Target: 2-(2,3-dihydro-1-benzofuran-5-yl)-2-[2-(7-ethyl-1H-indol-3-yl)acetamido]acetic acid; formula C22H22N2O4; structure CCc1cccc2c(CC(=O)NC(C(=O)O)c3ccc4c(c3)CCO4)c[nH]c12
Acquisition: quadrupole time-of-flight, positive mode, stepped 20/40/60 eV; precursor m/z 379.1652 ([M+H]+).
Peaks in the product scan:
Tall: 177.055 [C10H9O3+]
Medium: 121.066 [C8H9O+]; 149.060 [C9H9O2+]; 158.097 [C11H12N+]
Short: 77.039 [C6H5+]; 91.055 [C7H7+]; 93.071 [C7H9+]; 103.055 [C8H7+]; 131.050 [C9H7O+]; 143.074 [C10H9N+]; 333.160 [C21H21N2O2+]
